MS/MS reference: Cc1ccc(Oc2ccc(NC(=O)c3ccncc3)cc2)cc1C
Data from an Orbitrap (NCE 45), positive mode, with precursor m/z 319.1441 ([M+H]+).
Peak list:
ProductMz: 78.0337 79.0415 80.0493 96.0442 106.0286 107.0365 111.0313 121.0646 169.0759 170.0837 198.0787 199.0865 213.1149 291.1492 319.1439
Intensity: 0.09 1.00 0.11 0.16 0.83 0.06 0.08 0.20 0.04 0.05 0.06 0.06 0.51 0.10 0.58
annotation: [C5H4N+] [C5H5N+] [C5H6N+] - [C6H4NO+] [C6H5NO+] - [C8H9O+] [C11H9N2+] [C11H10N2+] [C12H10N2O+] [C12H11N2O+] [C14H15NO+] [C19H19N2O+] [C20H19N2O2+]
